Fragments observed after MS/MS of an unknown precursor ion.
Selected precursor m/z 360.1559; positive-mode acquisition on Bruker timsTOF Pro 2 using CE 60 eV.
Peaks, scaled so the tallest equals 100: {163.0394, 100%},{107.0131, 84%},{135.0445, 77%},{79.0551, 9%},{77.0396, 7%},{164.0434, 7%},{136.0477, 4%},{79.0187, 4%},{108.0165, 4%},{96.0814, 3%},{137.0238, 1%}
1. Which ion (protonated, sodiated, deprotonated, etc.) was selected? [M+H]+
2. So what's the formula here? C18H21N3O5
3. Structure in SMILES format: Cc1noc(CC2(O)CCCN(C(=O)c3ccc4c(c3)OCCO4)C2)n1
